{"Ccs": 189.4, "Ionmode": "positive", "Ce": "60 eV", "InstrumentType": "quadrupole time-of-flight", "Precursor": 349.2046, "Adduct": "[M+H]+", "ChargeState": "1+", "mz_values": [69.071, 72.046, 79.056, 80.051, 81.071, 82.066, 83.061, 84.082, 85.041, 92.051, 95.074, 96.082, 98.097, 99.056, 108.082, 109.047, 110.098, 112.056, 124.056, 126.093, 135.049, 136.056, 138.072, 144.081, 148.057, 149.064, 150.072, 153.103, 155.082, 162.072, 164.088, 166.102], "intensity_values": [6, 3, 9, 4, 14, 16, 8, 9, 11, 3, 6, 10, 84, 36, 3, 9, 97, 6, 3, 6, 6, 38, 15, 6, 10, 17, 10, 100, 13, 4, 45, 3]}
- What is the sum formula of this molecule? C18H25FN4O2
- Inferred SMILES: CC(C(=O)NC(=O)NC1CC1)N1CCC(Nc2ccc(F)cc2)CC1
